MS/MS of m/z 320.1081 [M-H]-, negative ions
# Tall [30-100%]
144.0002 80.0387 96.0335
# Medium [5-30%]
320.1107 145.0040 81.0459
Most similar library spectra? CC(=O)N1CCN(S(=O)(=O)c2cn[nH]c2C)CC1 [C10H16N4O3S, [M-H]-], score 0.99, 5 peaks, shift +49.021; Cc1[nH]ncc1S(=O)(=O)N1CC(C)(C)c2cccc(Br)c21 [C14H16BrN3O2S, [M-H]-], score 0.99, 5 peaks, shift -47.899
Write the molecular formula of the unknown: C15H19N3O3S
Which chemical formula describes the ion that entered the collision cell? C15H18N3O3S-
Interpreted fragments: 144.0002 C4H4N2O2S-, 80.0387 C4H4N2-
Which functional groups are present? methoxy, sulfonamide, benzene ring, pyrrolidine, pyrazole
Resolved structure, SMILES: COc1ccccc1C1CCN(S(=O)(=O)c2cn[nH]c2C)C1
Instrument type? Bruker timsTOF Pro 2
Energy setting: 40 eV
CCS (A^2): 171.4
